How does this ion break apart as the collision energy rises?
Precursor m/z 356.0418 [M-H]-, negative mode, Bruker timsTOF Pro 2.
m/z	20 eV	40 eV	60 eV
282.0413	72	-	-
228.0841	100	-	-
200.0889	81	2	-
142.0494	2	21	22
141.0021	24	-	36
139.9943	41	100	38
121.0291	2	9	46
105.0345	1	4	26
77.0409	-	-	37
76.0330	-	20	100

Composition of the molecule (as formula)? C15H13F2NO5S
Proposed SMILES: COc1ccc(S(=O)(=O)N(C)c2c(F)cccc2F)cc1C(=O)O
